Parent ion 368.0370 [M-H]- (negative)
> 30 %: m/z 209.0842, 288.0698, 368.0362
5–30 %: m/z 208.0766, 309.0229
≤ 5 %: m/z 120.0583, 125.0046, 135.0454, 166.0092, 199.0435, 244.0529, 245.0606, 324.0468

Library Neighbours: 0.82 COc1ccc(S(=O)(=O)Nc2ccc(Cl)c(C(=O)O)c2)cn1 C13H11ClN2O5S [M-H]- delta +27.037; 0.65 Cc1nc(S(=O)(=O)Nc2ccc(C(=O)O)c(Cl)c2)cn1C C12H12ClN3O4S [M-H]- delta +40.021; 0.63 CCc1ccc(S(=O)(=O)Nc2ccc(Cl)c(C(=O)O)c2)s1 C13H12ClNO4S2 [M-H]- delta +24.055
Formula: C16H16ClNO5S
Rdbe: 9
Groups: carboxylic acid, methoxy, aniline nitrogen, sulfonamide, benzene ring, aryl chloride
Smiles: c1(OC)cc(C)c(S(=O)(=O)Nc2ccc(Cl)c(C(=O)O)c2)cc1C
Instrument: Bruker timsTOF Pro 2
Collision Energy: stepped 20/40/60 eV
Ccs: 182.9
